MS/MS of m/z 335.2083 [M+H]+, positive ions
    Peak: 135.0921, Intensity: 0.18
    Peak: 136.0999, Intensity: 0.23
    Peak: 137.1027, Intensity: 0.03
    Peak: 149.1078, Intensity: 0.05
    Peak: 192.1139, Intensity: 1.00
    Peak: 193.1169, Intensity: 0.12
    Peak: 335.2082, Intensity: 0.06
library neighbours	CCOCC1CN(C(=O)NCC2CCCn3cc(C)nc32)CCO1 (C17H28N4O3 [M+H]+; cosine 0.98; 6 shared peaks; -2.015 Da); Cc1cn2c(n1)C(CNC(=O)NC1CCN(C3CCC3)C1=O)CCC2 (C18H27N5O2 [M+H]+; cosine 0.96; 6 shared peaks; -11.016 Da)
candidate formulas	C17H26N4O3 (+1.6 ppm), C17H34O2S2 (+3.0 ppm), C12H27ClN8O (+4.2 ppm); 21 CHNOPSFCl formulas within 10 ppm
formula	C17H26N4O3
fragments	192.1139 C10H14N3O+; 149.1078 C9H13N2+; 136.0999 C8H12N2+; 135.0921 C8H11N2+
smiles	Cc1cn2c(n1)C(CNC(=O)N1CC(C)CC(C(=O)O)C1)CCC2
name	5-methyl-1-[({2-methyl-5H,6H,7H,8H-imidazo[1,2-a]pyridin-8-yl}methyl)carbamoyl]piperidine-3-carboxylic acid
instrument	Bruker timsTOF Pro 2
collision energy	stepped 20/40/60 eV
ccs	179.4
